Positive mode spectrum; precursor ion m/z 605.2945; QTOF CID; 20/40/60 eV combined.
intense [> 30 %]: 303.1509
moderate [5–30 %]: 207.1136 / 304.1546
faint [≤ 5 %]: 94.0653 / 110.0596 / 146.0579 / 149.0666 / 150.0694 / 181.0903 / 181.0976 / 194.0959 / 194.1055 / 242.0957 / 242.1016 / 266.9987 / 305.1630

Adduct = [2M+H]+
Formula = C17H19FN2O2
Fragments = 150.0694 C9H9FN+, 110.0596 C6H8NO+
Smiles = Cn1ccc(CN2CCOC(c3ccc(F)cc3)C2)cc1=O
